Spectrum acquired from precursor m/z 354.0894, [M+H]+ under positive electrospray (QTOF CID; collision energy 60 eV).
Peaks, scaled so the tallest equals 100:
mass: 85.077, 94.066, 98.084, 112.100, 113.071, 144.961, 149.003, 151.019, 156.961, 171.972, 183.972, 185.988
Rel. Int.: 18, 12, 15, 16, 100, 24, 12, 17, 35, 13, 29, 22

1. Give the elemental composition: C15H17Cl2N5O
2. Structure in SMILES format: n1cc(C(=O)N2CCCN(C)CC2)n(-c2c(Cl)cccc2Cl)n1
